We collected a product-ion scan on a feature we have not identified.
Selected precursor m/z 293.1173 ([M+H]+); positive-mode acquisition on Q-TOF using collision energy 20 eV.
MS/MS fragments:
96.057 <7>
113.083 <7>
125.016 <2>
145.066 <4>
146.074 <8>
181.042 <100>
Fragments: 181.042 C10H10ClO+; 145.066 C10H9O+; 113.083 C4H9N4+; 96.057 C4H6N3+
Formula: C14H17ClN4O
Rdbe: 8
Smiles: Cn1ncc(CNC2CCCOc3c(Cl)cccc32)n1
Name: 9-chloro-N-[(2-methyl-2H-1,2,3-triazol-4-yl)methyl]-2,3,4,5-tetrahydro-1-benzoxepin-5-amine
